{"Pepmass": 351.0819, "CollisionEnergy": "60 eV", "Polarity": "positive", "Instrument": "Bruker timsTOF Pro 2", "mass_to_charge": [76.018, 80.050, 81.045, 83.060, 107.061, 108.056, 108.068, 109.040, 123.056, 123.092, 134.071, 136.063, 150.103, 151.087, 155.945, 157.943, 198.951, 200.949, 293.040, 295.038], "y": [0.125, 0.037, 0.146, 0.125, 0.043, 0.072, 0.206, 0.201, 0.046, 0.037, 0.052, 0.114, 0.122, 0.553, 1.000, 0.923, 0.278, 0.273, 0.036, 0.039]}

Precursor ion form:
[M+H]+
Monoisotopic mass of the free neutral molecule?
350.0742
Note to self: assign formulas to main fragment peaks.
198.951 C6H4BrN2O+, 155.945 C5H3BrN+, 151.087 C8H11N2O+, 109.040 C5H5N2O+, 108.068 C6H8N2+, 83.060 C4H7N2+, 81.045 C4H5N2+, 76.018 C5H2N+
Assigned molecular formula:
C15H19BrN4O
From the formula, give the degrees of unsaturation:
8
Annotated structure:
c1(C(=O)N(CC)c2ccc(Br)cn2)cc(C(C)C)nn1C
